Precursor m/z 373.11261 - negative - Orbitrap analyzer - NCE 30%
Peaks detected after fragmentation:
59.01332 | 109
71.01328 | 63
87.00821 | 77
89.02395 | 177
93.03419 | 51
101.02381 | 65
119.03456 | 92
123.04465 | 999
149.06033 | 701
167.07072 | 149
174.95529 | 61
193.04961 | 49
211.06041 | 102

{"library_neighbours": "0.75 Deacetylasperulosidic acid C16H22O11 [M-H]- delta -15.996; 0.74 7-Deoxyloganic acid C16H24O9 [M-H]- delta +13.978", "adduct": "[M-H]-", "formula": "C16H22O10", "fragments": "149.06033 C9H9O2-, 123.04465 C7H7O2-, 89.02395 C3H5O3-", "class": "Prenol lipids / Terpene glycosides", "np_class": "Terpenoids / Monoterpenoids / Iridoids monoterpenoids", "name": "Geniposidic acid", "smiles": "OC1C(CO)OC(OC2OC=C(C(=O)O)C3CC=C(CO)C23)C(O)C1O"}
